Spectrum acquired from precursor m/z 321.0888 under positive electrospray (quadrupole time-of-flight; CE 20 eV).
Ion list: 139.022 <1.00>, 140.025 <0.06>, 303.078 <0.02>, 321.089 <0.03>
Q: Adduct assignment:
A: [M+H]+
Q: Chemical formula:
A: C13H15F3N2O2S
Q: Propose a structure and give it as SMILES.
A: CCc1ccsc1C(=O)NC1CCN(CC(F)(F)F)C1=O
